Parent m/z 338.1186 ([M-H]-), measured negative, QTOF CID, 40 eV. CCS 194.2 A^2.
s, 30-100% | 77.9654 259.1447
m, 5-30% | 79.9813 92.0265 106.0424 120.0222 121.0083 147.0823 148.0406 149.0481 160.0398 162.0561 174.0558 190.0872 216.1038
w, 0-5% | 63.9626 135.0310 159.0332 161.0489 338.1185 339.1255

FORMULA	C15H21N3O4S
GROUPS	amide; sulfonamide; benzene ring; piperazine
SMILES	c1cc(OCC2CC2)ccc1C(=O)N1CCN(S(N)(=O)=O)CC1
